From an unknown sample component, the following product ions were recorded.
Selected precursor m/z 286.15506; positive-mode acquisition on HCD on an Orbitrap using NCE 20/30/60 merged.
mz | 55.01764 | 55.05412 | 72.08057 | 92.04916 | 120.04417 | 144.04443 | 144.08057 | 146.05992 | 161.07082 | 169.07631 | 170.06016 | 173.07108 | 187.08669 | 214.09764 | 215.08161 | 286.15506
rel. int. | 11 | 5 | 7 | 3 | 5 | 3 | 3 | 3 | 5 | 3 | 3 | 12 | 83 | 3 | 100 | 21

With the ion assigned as [M+H]+, the free molecule has mass 286.15506 - 1.0073 = 285.1478.
5 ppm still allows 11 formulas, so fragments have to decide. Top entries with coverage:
C7H21FN7O2P -0.2 ppm, 97%
C16H19N3O2 +0.2 ppm, 100%
C8H21ClFN7O -0.8 ppm, 87%
C11H20ClN7 +3.2 ppm, 47%
C13H20FN3O3 -3.8 ppm, 12%
Result: C16H19N3O2 explains the most MS/MS signal at +0.2 ppm, RDBE 9.
Subformula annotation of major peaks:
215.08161 C12H11N2O2+, loss of C4H9N
187.08669 C11H11N2O+, loss of C5H9NO
173.07108 C10H9N2O+, loss of C6H11NO
72.08057 C4H10N+, loss of C12H10N2O2
55.01764 C3H3O+, loss of C13H17N3O
Substructure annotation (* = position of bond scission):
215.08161 *C(=O)CCCc1nc2ccccc2c(=O)[nH]1
187.08669 *CCCc1nc2ccccc2c(=O)[nH]1
173.07108 *CCc1nc2ccccc2c(=O)[nH]1
72.08057 *NC1CC1C
Compound: CC1CC1NC(=O)CCCc1nc2ccccc2c(=O)[nH]1; Formula: C16H19N3O2
Similar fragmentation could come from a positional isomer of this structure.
